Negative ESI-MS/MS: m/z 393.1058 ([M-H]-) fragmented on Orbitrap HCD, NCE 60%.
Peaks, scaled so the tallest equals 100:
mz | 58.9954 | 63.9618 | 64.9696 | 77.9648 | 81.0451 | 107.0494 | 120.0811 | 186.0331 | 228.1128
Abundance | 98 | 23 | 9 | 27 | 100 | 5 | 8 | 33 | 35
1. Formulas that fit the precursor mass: C17H22N4O3S2 (-0.6 ppm), C15H16F2N8OS (-1.3 ppm), C9H19Cl2F3N10 (+1.9 ppm), C14H20F6N2O2S (-4.8 ppm); 95 CHNOPSFCl formulas within 5 ppm
2. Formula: C17H22N4O3S2
3. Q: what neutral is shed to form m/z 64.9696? C17H20N4OS
4. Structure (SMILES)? c1c(C(=O)Nc2cc(C)cc(C)c2)c(S(=O)(=O)N2CCSCC2)nn1C
5. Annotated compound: N-(3,5-DIMETHYLPHENYL)-1-METHYL-3-(THIOMORPHOLINE-4-SULFONYL)-1H-PYRAZOLE-4-CARBOXAMIDE
